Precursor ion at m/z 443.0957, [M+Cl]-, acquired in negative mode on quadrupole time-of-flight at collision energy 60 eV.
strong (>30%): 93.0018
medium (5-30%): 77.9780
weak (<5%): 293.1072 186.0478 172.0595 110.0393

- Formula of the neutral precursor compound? C18H21FN4O4S
- Structure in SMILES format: CN1C(=O)CC(CNC(=O)CS(C)(=O)=O)C1c1cnn(-c2ccc(F)cc2)c1
